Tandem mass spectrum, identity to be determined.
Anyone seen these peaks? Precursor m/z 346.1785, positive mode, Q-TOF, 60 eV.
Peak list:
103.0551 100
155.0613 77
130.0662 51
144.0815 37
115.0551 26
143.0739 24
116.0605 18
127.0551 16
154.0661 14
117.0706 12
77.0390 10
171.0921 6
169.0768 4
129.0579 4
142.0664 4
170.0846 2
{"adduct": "[M+H]+", "precursor_ion": "C19H20N7+", "diagnostic_ions": "77.0390 = phenyl", "formula": "C19H19N7", "rdbe": "14", "groups": "benzene ring, imidazole, pyrazole, pyrimidine", "smiles": "Cn1cc(-c2ccccc2CNc2ncnc3c2ncn3C2CC2)cn1"}
